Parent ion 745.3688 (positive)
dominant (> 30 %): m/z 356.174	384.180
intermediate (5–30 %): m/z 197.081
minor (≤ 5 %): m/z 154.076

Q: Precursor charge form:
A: [2M+Na]+
Q: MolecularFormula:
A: C21H23N5O
Q: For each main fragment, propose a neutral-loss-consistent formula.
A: 384.180 C21H23N5NaO+, 197.081 C9H10N4Na+
Q: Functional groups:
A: amide; benzene ring
Q: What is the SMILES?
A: Cc1ccc(Cc2nnn(CC(=O)NC(c3ccccc3)C3CC3)n2)cc1
Q: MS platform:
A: Bruker timsTOF Pro 2
Q: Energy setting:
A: 40 eV
Q: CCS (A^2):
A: 269.3
